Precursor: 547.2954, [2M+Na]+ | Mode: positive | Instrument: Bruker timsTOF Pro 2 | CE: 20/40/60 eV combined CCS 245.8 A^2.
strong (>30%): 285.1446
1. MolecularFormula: C12H18N6O
